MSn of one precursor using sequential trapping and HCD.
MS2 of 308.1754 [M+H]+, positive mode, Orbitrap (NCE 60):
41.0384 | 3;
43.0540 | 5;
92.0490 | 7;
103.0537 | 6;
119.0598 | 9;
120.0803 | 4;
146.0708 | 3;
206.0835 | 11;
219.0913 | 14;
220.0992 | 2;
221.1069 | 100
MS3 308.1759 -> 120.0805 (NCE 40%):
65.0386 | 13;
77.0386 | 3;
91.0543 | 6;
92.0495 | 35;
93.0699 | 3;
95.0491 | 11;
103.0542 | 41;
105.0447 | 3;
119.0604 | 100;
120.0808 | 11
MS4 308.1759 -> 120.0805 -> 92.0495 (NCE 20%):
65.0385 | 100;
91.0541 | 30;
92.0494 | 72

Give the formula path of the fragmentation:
C19H22N3O+ -(C11H12N2O)-> C8H10N+ -(C2H4)-> C6H6N+
FORMULA: C19H21N3O
SMILES: c1cccc(CC(NC(=O)C(C)C)c2nc3ccccc3[nH]2)c1
